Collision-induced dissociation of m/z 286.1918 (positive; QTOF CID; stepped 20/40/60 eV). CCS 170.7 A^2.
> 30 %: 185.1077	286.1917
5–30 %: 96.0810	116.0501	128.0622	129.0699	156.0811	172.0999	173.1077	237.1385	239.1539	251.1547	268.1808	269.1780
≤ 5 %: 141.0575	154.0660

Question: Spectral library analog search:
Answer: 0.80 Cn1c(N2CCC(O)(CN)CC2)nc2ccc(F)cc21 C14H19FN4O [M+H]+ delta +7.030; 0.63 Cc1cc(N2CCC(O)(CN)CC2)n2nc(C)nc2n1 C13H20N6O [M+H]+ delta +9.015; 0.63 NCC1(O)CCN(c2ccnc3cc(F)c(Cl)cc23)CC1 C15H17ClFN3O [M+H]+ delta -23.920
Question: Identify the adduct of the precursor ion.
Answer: [M+H]+
Question: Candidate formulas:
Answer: C9H25ClFN7 (+0.4 ppm), C17H23N3O (+1.4 ppm), C15H28NO2P (-4.4 ppm), C7H24FN9S (-5.0 ppm), C16H28ClNO (-5.0 ppm); 10 CHNOPSFCl formulas within 10 ppm
Question: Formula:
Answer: C17H23N3O
Question: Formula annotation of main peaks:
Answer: 268.1808 C17H22N3+; 251.1547 C17H19N2+; 239.1539 C16H19N2+; 237.1385 C16H17N2+; 185.1077 C12H13N2+; 173.1077 C11H13N2+; 156.0811 C11H10N+; 96.0810 C6H10N+
Question: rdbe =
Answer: 8
Question: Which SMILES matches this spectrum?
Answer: c1c(C)ccc2c(C)cc(N3CCC(O)(CN)CC3)nc12
